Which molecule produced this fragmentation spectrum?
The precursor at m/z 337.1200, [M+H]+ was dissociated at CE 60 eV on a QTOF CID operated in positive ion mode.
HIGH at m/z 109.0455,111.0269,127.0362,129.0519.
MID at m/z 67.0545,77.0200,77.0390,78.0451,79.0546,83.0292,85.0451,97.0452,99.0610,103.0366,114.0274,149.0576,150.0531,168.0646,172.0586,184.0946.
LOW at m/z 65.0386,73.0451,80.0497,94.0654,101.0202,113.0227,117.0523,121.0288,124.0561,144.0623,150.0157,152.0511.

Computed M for [M+H]+: 337.1200 - 1.0073 = 336.1127
Of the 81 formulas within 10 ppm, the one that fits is C14H19F3N2O2S (+2.4 ppm, RDBE 5).
Here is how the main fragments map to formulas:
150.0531 C6H7F3N+, loss of C8H13NO2S
129.0519 C4H8F3O+, loss of C10H12N2OS
127.0362 C4H6F3O+, loss of C10H14N2OS
111.0269 C6H7S+, loss of C8H13F3N2O2
109.0455 C4H7F2O+, loss of C10H13FN2OS
Cleavage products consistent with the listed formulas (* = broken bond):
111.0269 *CCc1cccs1
Correct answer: O=C(NCCc1cccs1)N1CCC(C(O)C(F)(F)F)CC1 with formula C14H19F3N2O2S
